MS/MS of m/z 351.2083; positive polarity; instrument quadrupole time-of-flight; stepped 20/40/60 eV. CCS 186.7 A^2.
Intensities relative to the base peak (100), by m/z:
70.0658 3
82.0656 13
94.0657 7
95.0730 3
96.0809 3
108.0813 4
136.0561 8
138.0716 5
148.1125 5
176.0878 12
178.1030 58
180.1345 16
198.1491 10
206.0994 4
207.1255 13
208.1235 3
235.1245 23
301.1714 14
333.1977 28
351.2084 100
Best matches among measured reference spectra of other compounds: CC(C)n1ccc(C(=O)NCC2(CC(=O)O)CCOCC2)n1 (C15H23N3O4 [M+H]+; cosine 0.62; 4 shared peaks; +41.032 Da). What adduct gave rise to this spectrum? [M+H]+. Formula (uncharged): C19H27FN2O3. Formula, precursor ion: C19H28FN2O3+. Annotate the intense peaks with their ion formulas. 333.1977 C19H26FN2O2+; 301.1714 C18H22FN2O+; 235.1245 C13H16FN2O+; 207.1255 C12H17NO2+; 178.1030 C11H13FN+. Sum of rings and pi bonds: 7. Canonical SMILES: COCC1(O)CCN(C2CCCN(c3cc(C)ccc3F)C2=O)CC1.
